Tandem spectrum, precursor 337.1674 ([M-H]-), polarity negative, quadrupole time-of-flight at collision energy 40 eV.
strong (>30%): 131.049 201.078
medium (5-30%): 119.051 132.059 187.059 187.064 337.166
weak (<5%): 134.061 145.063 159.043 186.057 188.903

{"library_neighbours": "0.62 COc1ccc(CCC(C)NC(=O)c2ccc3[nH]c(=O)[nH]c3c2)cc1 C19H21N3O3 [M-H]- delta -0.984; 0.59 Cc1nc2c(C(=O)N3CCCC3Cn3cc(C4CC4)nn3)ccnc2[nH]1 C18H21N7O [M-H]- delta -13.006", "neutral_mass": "338.1743", "candidate_formulas": "C19H22N4O2 (+1.2 ppm), C13H28Cl2N6 (-1.7 ppm), C16H23FN4O3 (-2.2 ppm), C9H20F2N10O2 (+2.4 ppm), C17H32Cl2O2 (-9.6 ppm); 39 CHNOPSFCl formulas within 10 ppm", "formula": "C19H22N4O2", "precursor_ion": "C19H21N4O2-", "fragments": "201.078 C10H9N4O-; 131.049 C9H7O-; 119.051 C8H7O-", "smiles": "CCN(C(=O)c1cnc2[nH]c(C)nc2c1)C(C)c1cccc(OC)c1"}
